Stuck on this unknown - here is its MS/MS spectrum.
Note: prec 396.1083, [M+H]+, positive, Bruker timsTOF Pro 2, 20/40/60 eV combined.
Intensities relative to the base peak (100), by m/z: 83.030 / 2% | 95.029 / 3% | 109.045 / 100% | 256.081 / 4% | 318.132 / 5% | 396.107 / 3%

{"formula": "C19H19F2NO4S", "smiles": "O=C(COc1ccc(F)cc1)N(Cc1ccccc1F)C1CCS(=O)(=O)C1", "name": "N-(1,1-dioxo-1lambda6-thiolan-3-yl)-2-(4-fluorophenoxy)-N-[(2-fluorophenyl)methyl]acetamide"}
